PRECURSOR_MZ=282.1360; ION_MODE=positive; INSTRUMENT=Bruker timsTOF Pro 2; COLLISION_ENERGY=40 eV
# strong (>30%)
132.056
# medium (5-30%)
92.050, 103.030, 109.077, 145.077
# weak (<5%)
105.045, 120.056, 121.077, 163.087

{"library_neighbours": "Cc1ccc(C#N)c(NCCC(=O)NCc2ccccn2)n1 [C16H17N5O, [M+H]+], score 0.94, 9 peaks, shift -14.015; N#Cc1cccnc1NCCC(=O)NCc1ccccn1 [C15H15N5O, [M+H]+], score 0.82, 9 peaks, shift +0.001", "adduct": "[M+H]+", "formula": "C15H15N5O", "fragments": "145.077 C9H9N2+, 132.056 C7H6N3+, 109.077 C6H9N2+, 105.045 C6H5N2+, 103.030 C6H3N2+, 92.050 C6H6N+", "smiles": "N#Cc1ccc(NCCC(=O)NCc2ccccn2)nc1", "name": "3-[(5-cyanopyridin-2-yl)amino]-N-[(pyridin-2-yl)methyl]propanamide"}
